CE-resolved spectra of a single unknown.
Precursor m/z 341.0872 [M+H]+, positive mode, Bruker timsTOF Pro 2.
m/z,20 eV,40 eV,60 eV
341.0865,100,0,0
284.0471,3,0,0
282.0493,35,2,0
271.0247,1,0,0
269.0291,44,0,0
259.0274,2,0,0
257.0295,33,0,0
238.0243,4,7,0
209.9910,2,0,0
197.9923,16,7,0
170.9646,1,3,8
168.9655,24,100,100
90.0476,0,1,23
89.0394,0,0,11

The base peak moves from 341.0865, C15H22BrN2O2+, at the lowest energy to 168.9655, C7H6Br+, at the highest.
Q: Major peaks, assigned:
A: 282.0493 C13H17BrNO+, 269.0291 C11H14BrN2O+, 257.0295 C10H14BrN2O+, 197.9923 C8H9BrN+, 168.9655 C7H6Br+, 90.0476 C7H6+, 89.0394 C7H5+
Q: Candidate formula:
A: C15H21BrN2O2
Q: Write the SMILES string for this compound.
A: CNC(=O)CN(Cc1cccc(Br)c1)C1CCOCC1
Q: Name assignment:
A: 2-{[(3-bromophenyl)methyl](oxan-4-yl)amino}-N-methylacetamide
